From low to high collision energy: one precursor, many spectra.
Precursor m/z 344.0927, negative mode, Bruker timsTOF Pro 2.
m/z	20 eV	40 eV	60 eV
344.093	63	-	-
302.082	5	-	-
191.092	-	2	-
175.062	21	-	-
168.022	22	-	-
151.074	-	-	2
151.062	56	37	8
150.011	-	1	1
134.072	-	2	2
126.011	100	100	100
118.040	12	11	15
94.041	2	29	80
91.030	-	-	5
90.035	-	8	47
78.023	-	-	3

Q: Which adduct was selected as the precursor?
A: [M-H]-
Q: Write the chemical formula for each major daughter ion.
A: 175.062 C8H7N4O-, 168.022 C8H7ClNO-, 151.062 C6H7N4O-, 126.011 C6H5ClN-, 118.040 C6H4N3-, 94.041 C4H4N3-, 90.035 C6H4N-
Q: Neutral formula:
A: C16H16ClN5O2
Q: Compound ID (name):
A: 6-{[1-(2-chlorophenyl)-5-oxopyrrolidin-3-yl]amino}-N-methylpyridazine-3-carboxamide
Q: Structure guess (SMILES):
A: CNC(=O)c1ccc(NC2CC(=O)N(c3ccccc3Cl)C2)nn1
